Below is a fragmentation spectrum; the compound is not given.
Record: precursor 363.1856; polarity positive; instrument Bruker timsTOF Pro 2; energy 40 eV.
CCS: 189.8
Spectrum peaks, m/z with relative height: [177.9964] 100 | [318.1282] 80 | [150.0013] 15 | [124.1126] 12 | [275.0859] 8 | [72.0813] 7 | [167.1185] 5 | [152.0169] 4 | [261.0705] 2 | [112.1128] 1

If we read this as [M+H]+, the neutral should be 363.1856 - 1.0073 = 362.1783 Da.
61 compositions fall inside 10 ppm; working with C18H26N4O2S (+1.9 ppm; RDBE 8).
Product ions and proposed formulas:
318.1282 C16H20N3O2S+, loss of dimethylamine or ethylamine (C2H7N)
275.0859 C14H15N2O2S+, loss of C4H12N2
177.9964 C8H4NO2S+, loss of C10H23N3
167.1185 C9H15N2O+, loss of C9H12N2OS
150.0013 C7H4NOS+, loss of C11H23N3O
124.1126 C8H14N+, loss of C10H13N3O2S
72.0813 C4H10N+, loss of C14H17N3O2S
Possible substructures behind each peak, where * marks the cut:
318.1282 *CCN1CCC(CNC(=O)c2cnc(-c3ccco3)s2)CC1
275.0859 *CCC(CC*)CNC(=O)c1cnc(-c2ccco2)s1
177.9964 *C(=O)c1cnc(-c2ccco2)s1
167.1185 *CCN1CCC(CNC(*)=O)CC1
Taken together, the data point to CN(C)CCN1CCC(CNC(=O)c2cnc(-c3ccco3)s2)CC1 (C18H26N4O2S).
